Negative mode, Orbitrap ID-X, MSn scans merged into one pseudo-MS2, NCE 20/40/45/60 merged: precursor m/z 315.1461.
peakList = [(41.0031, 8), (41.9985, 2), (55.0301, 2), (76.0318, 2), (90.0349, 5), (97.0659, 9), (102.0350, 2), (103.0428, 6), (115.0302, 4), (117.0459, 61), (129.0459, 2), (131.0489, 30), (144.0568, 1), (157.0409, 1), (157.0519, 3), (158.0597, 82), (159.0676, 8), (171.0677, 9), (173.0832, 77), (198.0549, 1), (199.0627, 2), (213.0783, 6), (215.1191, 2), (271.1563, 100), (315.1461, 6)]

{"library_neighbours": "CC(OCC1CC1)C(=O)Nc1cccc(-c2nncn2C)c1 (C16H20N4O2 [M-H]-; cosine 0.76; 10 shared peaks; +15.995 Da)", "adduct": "[M-H]-", "formula": "C16H20N4O3", "fragments": "271.1563 C15H19N4O-; 173.0832 C9H9N4-; 171.0677 C9H7N4-; 158.0597 C8H6N4-; 97.0659 C6H9O-", "groups": "carboxylic acid, amide, benzene ring", "smiles": "Cn1cnnc1-c1cccc(NC(=O)CC(C)(C)CC(=O)O)c1"}
